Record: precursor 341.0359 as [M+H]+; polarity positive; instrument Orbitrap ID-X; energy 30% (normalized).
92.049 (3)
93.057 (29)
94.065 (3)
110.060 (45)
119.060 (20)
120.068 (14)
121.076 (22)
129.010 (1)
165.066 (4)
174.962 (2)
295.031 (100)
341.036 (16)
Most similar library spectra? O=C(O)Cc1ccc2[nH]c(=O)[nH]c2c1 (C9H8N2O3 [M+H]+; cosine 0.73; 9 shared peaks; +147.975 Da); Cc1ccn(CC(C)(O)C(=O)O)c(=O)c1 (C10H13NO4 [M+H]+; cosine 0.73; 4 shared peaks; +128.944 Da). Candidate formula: C14H13ClN2O4S. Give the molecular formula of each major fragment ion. 295.031 C13H12ClN2O2S+; 121.076 C7H9N2+; 120.068 C7H8N2+; 119.060 C7H7N2+; 93.057 C6H7N+. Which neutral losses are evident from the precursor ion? CH2O2 (formic acid (or H2O + CO)) to 295.031. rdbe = 9. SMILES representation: n1ccccc1CN(CC(=O)O)S(=O)(=O)c1cccc(Cl)c1.
